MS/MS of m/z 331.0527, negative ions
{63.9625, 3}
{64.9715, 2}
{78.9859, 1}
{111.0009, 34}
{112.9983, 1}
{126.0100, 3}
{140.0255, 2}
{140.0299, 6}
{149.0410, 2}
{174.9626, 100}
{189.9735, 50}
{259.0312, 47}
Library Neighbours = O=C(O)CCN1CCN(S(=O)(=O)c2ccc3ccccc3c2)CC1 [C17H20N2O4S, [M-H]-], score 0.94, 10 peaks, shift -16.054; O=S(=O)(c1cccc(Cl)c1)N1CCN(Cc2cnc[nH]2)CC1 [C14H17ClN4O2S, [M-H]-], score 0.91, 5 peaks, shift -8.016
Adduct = [M-H]-
Formula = C13H17ClN2O4S
Fragments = 259.0312 C10H12ClN2O2S-; 189.9735 C6H5ClNO2S-; 174.9626 C6H4ClO2S-
Name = 3-[4-(4-chlorobenzenesulfonyl)piperazin-1-yl]propanoic acid
Smiles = O=C(O)CCN1CCN(S(=O)(=O)c2ccc(Cl)cc2)CC1
Instrument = Bruker timsTOF Pro 2
Collision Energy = 40 eV
Ccs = 170.6
